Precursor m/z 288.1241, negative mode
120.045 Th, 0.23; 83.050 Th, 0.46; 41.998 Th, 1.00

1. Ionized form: [M-H]-
2. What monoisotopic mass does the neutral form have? 289.1314
3. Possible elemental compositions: C16H19NO4 (-0.1 ppm), C7H21FN5O4P (-0.5 ppm), C8H21ClFN5O3 (-1.1 ppm), C10H20N5O3P (+3.5 ppm), C17H15N5 (-4.7 ppm); 13 CHNOPSFCl formulas within 5 ppm
4. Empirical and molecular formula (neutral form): C16H19NO4
5. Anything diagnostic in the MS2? 41.998 = cyanate
6. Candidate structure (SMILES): CCOC1CC2(C1)CC2NC(=O)c1cccc(C(=O)O)c1
7. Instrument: Orbitrap ID-X
8. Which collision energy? NCE 60
